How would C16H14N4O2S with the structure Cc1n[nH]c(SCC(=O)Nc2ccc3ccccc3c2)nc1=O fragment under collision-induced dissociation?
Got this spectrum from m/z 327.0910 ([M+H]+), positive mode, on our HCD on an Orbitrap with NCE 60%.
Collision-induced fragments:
42.0337(243) (C2H4N+)
69.0443(1000)
99.0007(131)
128.0273(83) (C4H6N3S+)
129.0694(92) (C10H9+)
144.0804(178) (C10H10N+)
156.0221(138) (C5H6N3OS+)
184.0171(127) (C6H6N3O2S+)
